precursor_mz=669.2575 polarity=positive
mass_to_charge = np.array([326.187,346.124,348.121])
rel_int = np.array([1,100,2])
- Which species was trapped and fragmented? [2M+Na]+
- Anyone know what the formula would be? C12H25N3O3S2
- Instrument: Bruker timsTOF Pro 2
- Collision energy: 40 eV
- Collision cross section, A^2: 247.7
